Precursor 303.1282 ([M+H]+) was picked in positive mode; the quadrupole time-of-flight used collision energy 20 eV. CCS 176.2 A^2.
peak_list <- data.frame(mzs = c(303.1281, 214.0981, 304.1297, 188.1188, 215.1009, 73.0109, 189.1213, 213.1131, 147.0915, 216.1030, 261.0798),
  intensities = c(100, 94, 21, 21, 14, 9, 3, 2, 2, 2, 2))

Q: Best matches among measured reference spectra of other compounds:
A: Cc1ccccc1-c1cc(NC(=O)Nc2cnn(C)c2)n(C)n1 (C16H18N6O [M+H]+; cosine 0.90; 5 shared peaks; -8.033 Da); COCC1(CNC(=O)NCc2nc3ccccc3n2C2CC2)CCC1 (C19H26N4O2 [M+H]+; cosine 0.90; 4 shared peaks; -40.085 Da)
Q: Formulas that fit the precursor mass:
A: C15H18N4OS (+2.6 ppm), C12H16F6N2 (-2.8 ppm), C12H24F2O2S2 (+7.8 ppm); 40 CHNOPSFCl formulas within 10 ppm
Q: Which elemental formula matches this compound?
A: C15H18N4OS
Q: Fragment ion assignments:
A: 214.0981 C12H12N3O+, 188.1188 C11H14N3+, 73.0109 C3H5S+
Q: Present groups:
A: amide; thioether; pyridine; pyrazole
Q: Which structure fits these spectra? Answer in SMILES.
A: CC(C)c1c(C(=O)NC2CSC2)cnn1-c1ccccn1
Q: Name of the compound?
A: 5-(propan-2-yl)-1-(pyridin-2-yl)-N-(thietan-3-yl)-1H-pyrazole-4-carboxamide
